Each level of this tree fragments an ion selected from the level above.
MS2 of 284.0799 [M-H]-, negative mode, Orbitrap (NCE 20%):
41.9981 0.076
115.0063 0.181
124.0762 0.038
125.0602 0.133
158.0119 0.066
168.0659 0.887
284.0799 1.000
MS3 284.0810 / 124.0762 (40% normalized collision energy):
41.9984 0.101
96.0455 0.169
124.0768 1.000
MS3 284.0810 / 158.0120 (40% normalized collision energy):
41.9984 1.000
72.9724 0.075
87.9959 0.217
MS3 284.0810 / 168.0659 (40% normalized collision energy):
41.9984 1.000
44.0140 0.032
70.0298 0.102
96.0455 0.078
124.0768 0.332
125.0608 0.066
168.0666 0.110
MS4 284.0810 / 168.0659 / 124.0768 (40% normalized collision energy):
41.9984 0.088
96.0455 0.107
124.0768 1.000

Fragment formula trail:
C12H15ClN3O3-, minus C5H5ClN2O2 gives C7H10NO-
C12H15ClN3O3-, minus C7H10O2 gives C5H5ClN3O-
C12H15ClN3O3-, minus C4H5ClN2 gives C8H10NO3-, minus CO2 gives C7H10NO-
Formula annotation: C12H16ClN3O3. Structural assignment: c1nn(C)c(C(=O)NC2CCC(C(=O)O)CC2)c1Cl.
